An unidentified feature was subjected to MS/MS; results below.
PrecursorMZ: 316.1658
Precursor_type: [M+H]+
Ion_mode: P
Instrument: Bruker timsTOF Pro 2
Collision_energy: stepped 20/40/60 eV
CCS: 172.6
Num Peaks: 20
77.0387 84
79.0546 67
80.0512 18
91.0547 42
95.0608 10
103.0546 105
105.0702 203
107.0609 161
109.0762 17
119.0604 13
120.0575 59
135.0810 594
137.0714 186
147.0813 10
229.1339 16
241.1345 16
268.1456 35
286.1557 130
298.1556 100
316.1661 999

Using [M+H]+, the arithmetic 316.1658 - 1.0073 gives 315.1585 Da for M.
Considering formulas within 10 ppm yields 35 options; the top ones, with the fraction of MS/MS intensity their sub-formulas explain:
C17H21N3O3 +0.7 ppm, 99%
C14H22FN3O4 -2.9 ppm, 84%
C12H22ClN7O +3.5 ppm, 96%
C11H22N7O2P +4.0 ppm, 97%
C10H18FN9O2 +5.6 ppm, 91%
Best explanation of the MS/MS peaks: C17H21N3O3 (+0.7 ppm, RDBE 9).
Can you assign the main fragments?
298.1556 C17H20N3O2+, loss of water (H2O)
286.1557 C16H20N3O2+, loss of formaldehyde (CH2O)
137.0714 C7H9N2O+, loss of C10H13NO2
135.0810 C9H11O+, loss of C8H11N3O2
107.0609 C6H7N2+, loss of C11H15NO3
105.0702 C8H9+, loss of C9H13N3O3
103.0546 C8H7+, loss of C9H15N3O3
Pieces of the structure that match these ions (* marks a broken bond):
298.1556 *CCc1nn(CC(=O)NCCc2ccc(OC)cc2)cc1C*
286.1557 *c1ccc(CCNC(=O)Cn2cc3c(n2)CCOC3)cc1
137.0714 *Cn1cc2c(n1)CCOC2
135.0810 *CCc1ccc(OC)cc1
So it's C1Cc2nn(CC(=O)NCCc3ccc(OC)cc3)cc2CO1, which fits C17H21N3O3.
